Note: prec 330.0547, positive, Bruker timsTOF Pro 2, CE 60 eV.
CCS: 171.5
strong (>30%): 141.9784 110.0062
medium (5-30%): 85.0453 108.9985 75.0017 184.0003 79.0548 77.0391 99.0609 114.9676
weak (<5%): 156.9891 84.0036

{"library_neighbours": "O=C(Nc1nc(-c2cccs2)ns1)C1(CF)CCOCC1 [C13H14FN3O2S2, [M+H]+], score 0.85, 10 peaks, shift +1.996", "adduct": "[M+H]+", "candidate_formulas": "C8H16F4NO4PS (+0.1 ppm), C13H13F2N3OS2 (+1.9 ppm), C8H15ClF3NO7 (-4.5 ppm), C21H6F3N (+6.7 ppm), C14H14Cl2FN3O (-7.2 ppm); 83 CHNOPSFCl formulas within 10 ppm", "formula": "C13H13F2N3OS2", "smiles": "c1sccc1-c1nsc(NC(=O)CC2CCCC2(F)F)n1"}
